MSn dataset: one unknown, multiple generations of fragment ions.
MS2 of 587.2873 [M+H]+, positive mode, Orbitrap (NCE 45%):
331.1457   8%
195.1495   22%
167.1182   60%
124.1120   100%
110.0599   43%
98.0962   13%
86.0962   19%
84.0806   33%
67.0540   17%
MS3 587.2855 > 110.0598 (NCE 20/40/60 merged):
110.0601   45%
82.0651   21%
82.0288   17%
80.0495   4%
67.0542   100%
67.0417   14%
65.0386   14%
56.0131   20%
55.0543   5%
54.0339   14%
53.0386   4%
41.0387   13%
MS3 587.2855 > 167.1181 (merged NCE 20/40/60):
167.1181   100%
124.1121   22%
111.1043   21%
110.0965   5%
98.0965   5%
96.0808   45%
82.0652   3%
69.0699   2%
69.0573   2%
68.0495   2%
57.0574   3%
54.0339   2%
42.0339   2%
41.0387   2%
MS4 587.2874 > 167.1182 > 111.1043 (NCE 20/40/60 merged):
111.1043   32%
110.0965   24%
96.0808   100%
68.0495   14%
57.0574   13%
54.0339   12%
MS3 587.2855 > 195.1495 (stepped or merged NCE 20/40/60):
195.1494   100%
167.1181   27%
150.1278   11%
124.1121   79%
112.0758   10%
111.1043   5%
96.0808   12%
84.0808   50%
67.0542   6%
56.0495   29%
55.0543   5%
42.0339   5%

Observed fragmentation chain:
C33H39N4O6+ -(C27H31N3O5)-> C6H8NO+
C33H39N4O6+ -(C24H24N2O5)-> C9H15N2O+ -(C2H2NO)-> C7H13N+
C33H39N4O6+ -(C22H20N2O5)-> C11H19N2O+
- Provide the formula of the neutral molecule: C33H38N4O6
- Any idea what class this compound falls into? Alkaloids and derivatives / Camptothecins
- Biosynthetic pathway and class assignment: Alkaloids / Tryptophan alkaloids
- Structure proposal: CCc1c2c(nc3ccc(OC(=O)N4CCC(N5CCCCC5)CC4)cc13)-c1cc3c(c(=O)n1C2)COC(=O)C3(O)CC
- Identify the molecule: irinotecan
- Which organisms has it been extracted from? Taiwanofungus camphoratus, Glycyrrhiza glabra
